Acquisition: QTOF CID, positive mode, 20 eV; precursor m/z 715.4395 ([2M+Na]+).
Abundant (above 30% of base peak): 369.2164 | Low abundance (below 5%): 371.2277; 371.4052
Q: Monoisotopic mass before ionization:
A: 346.2256
Q: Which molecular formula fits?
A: C20H30N2O3
